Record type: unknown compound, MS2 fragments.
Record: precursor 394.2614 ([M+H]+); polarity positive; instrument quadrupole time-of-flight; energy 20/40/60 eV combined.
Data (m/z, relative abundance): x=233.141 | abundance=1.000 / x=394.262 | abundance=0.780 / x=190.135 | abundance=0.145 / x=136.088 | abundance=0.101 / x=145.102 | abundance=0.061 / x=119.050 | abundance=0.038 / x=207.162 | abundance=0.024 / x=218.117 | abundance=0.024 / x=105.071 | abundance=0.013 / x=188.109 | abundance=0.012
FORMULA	C23H31N5O
SMILES	CCc1cc(N2CCC(NC(=O)N3CCCC3c3ccccc3C)CC2)ncn1
